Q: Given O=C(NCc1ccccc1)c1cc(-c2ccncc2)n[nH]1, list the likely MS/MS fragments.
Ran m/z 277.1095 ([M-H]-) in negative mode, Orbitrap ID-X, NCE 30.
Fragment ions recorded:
40.0188 14
103.0295 6
117.0454 3
144.0562 100
277.1093 34
